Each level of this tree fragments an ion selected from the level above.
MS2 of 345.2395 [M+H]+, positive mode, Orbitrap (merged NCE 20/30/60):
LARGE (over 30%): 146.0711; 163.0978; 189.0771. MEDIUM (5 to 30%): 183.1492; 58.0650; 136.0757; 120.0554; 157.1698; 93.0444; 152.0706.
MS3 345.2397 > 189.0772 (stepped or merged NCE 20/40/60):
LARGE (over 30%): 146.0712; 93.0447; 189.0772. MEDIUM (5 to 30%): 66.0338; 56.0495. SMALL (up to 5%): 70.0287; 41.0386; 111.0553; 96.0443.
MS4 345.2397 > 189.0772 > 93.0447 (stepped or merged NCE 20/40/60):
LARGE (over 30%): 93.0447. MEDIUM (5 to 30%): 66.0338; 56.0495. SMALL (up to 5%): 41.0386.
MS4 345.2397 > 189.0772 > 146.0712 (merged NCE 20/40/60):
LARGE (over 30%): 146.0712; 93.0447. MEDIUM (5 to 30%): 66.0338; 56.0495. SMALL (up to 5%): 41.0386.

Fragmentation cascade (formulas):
C18H29N6O+ -(C9H20N2)-> C9H9N4O+ -(C4H4N2O)-> C5H5N2+
C18H29N6O+ -(C9H20N2)-> C9H9N4O+ -(CHNO)-> C8H8N3+
Determine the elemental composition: C18H28N6O
Inferred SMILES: CC(NC(=O)NC1CC(C)(C)NC(C)(C)C1)c1nnc2ccccn12
